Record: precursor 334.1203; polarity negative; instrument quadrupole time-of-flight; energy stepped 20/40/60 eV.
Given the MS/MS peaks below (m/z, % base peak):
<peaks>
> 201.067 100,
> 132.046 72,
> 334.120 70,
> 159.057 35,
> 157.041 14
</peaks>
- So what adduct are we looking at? [M-H]-
- Note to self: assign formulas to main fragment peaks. 201.067 C11H9N2O2-; 159.057 C9H7N2O-; 157.041 C9H5N2O-; 132.046 C8H6NO-
- The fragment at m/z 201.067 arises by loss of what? C8H7NO
- Which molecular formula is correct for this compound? C19H17N3O3
- Does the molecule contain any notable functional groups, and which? amide, lactam, benzene ring, pyridine, furan
- Structure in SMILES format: O=C1CCCc2cc(NC(=O)c3cc4nc(C)ccc4o3)ccc2N1
